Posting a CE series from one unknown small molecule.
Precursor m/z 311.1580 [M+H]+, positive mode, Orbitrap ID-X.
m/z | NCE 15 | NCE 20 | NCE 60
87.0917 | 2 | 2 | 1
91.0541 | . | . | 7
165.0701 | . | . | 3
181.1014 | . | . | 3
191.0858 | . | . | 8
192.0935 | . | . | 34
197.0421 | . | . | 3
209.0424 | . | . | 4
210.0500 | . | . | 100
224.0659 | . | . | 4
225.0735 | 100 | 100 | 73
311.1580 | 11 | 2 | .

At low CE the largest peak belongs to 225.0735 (C15H13S+); by high CE, 210.0500 (C14H10S+) is largest.
1. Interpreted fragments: 225.0735 C15H13S+, 210.0500 C14H10S+, 192.0935 C15H12+
2. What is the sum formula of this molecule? C19H22N2S
3. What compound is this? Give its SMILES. Cc1cccc2c1Sc1ccccc1CC2N1CCNCC1
